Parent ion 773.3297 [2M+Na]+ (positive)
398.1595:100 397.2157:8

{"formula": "C21H21N5O2", "rdbe": "14", "instrument": "Bruker timsTOF Pro 2", "collision_energy": "20 eV", "ccs": "271.5"}
